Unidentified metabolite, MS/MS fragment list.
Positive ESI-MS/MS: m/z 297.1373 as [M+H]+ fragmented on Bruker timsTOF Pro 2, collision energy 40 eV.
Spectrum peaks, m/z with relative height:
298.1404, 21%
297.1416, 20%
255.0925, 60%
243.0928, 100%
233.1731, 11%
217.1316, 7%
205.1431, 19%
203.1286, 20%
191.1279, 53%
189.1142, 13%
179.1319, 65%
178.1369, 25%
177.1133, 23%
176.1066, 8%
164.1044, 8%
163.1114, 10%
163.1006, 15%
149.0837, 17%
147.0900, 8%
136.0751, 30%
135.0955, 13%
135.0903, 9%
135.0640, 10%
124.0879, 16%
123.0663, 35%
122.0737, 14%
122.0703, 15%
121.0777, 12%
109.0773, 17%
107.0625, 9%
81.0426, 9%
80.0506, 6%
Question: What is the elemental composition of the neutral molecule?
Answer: C13H20N4O2S
Question: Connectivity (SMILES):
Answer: CC1CN(c2cc(NCC3CC3)ncn2)CCS1(=O)=O
